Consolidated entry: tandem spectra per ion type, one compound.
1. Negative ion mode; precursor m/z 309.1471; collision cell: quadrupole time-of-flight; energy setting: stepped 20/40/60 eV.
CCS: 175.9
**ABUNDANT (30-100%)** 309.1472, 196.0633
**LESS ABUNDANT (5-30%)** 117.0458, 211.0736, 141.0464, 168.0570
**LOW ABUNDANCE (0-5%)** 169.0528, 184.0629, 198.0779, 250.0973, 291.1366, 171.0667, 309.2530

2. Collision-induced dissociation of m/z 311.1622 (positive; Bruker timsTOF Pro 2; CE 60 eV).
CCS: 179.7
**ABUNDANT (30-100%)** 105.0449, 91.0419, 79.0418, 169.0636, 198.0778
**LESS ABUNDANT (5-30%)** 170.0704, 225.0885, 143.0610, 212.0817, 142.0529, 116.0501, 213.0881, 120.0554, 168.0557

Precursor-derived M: 310.1544 from 309.1471 as [M-H]-, 310.1549 from 311.1622 as [M+H]+.
Formula: C16H18N6O
Fragments: from the [M-H]- precursor, 211.0736 C10H7N6-; 196.0633 C10H6N5-
Smiles: CC1COC(CNc2ccc3nnc(-c4ccncc4)n3n2)C1
